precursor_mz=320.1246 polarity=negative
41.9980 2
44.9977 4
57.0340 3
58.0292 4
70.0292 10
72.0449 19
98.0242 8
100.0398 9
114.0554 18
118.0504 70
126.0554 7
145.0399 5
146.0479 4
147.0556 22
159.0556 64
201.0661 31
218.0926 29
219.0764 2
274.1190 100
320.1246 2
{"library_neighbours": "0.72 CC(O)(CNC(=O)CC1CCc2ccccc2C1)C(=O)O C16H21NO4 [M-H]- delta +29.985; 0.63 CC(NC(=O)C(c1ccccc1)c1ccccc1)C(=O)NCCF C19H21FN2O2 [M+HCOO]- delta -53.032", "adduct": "[M-H]-", "neutral_mass": "321.1325", "candidate_formulas": "C18H24ClNS (+0.2 ppm), C15H19N3O5 (-1.9 ppm), C21H17F2N (-3.2 ppm); 18 CHNOPSFCl formulas within 5 ppm", "formula": "C15H19N3O5", "rdbe": "8", "smiles": "CC(O)(CNC(=O)CCCc1ccc2[nH]c(=O)[nH]c2c1)C(=O)O", "instrument": "Orbitrap ID-X", "collision_energy": "45% (normalized)"}
